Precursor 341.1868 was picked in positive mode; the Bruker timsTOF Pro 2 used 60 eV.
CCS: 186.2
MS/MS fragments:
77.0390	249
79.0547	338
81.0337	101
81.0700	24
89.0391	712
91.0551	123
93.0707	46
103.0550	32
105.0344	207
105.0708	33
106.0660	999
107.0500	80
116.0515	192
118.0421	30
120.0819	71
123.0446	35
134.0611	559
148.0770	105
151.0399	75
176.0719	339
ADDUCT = [M+H]+
PRECURSOR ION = C20H25N2O3+
DIAGNOSTIC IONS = 105.0344 = benzoyl, 91.0551 = benzyl/tropylium, 77.0390 = phenyl
FORMULA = C20H24N2O3
RDBE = 10
SMILES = CC(=O)NCc1ccc(C(=O)N2CCC(C)CC2c2ccco2)cc1
